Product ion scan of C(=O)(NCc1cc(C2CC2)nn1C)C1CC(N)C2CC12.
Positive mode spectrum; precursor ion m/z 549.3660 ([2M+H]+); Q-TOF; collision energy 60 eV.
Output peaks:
strong (>30%): 135.0925 [C8H11N2+] 258.1616 [C15H20N3O+] 123.0934 [C7H11N2+]
medium (5-30%): 229.1356 [C14H17N2O+] 275.1887 [C15H23N4O+] 136.0768 [C8H10NO+] 201.1392
CCS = 236.0
